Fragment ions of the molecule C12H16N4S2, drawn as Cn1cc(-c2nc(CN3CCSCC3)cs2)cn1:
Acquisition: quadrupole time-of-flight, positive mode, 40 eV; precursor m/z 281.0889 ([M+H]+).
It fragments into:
+++, above 30% of base peak: [70.9949 [C3H3S+], 108.0557, 178.0441 [C8H8N3S+]]
++, 5-30%: [163.0202 [C7H5N3S+], 180.0401]
+, below 5%: [117.0439, 134.0715, 151.0323 [C7H7N2S+], 162.0126 [C7H4N3S+]]
